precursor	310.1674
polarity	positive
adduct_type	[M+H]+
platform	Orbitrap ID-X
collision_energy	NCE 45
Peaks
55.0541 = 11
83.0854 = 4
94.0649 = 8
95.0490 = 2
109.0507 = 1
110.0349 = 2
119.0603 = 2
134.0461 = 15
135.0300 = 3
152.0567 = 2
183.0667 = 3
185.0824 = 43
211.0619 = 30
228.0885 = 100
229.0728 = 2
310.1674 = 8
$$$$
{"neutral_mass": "309.1590", "formula": "C17H19N5O", "fragments": "228.0885 C11H10N5O+, 211.0619 C11H7N4O+, 185.0824 C10H9N4+, 183.0667 C10H7N4+, 134.0461 C5H4N5+, 83.0854 C6H11+, 55.0541 C4H7+", "smiles": "N(c1nc(Oc2ccccc2)nc2nc[nH]c12)C1CCCCC1"}
